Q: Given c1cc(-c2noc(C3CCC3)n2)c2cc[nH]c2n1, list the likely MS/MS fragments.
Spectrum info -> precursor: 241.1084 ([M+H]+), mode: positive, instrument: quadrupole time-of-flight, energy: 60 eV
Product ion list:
# + [up to 5%]
103.042, 104.038 [C6H4N2+], 116.038 [C7H4N2+], 129.045, 130.040, 133.040
# ++ [5 to 30%]
78.035, 90.035, 91.042, 106.043, 117.046 [C7H5N2+], 131.049, 132.056, 143.049, 159.043, 159.067 [C8H7N4+]
# +++ [over 30%]
105.046 [C6H5N2+], 118.053 [C7H6N2+], 144.057, 160.051
Collision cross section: 158.5
